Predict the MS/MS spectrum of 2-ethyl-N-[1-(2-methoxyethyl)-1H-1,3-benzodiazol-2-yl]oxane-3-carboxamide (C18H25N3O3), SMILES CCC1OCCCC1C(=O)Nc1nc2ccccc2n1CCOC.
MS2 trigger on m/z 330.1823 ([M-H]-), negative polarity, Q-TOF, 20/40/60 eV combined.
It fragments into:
mz	I(rel)
117.045	7
132.057	63
158.036	2
158.072	76
272.141	3
298.155	79
330.183	100
Collision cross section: 183.0
